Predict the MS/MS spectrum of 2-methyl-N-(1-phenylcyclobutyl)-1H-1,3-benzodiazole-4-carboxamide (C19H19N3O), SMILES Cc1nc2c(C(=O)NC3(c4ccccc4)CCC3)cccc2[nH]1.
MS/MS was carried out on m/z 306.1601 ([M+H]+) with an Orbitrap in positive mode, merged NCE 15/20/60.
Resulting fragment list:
strong (>30%): 176.082 [C9H10N3O+]
medium (5-30%): 91.054 [C7H7+] 103.054 [C8H7+] 131.085 [C10H11+] 149.071 159.067
weak (<5%): 116.062 [C9H8+] 129.070 [C10H9+] 131.060 [C8H7N2+] 159.055 [C9H7N2O+]
